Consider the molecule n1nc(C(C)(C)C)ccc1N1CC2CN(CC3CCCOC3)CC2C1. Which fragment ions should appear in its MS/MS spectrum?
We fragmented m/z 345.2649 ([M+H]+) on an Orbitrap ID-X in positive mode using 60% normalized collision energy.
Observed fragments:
345.2652/62
247.1919/12
218.1653/12
180.1494/33
165.1259/14
164.1180/21
160.0390/12
137.1070/76
108.0804/20
96.0804/24
58.0649/100
44.0493/19
